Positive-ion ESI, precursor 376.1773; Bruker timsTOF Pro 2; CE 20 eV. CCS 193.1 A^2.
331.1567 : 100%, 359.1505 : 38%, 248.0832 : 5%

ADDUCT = [M+H]+
FORMULA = C21H21N5O2
SMILES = NC(=O)C1CCCCN1C(=O)c1nc(-c2ccccc2)n(-c2ccccc2)n1
